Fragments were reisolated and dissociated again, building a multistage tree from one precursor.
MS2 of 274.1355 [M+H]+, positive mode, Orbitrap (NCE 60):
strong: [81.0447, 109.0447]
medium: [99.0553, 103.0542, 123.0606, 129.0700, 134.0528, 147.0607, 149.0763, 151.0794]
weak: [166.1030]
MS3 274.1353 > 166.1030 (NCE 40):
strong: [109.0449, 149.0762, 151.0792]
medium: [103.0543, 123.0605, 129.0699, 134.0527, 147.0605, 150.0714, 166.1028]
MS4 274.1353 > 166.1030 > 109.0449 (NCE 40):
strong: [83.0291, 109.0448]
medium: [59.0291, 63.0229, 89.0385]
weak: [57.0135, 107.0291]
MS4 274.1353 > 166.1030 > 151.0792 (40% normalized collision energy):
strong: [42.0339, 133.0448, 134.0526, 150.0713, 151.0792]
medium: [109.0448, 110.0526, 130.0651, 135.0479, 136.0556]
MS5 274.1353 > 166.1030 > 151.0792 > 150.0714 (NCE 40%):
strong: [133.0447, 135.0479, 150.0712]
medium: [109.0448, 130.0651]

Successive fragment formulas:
C15H17FN3O+ -(C5H4N2O)-> C10H13FN+ -(C3H7N)-> C7H6F+
C15H17FN3O+ -(C5H4N2O)-> C10H13FN+ -(CH3)-> C9H10FN+ -(H)-> C9H9FN+
{"formula": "C15H16FN3O", "smiles": "CC1(c2ccc(F)cc2)CC1NC(=O)Cc1ccn[nH]1", "name": "N-[2-(4-fluorophenyl)-2-methylcyclopropyl]-2-(1H-pyrazol-5-yl)acetamide"}
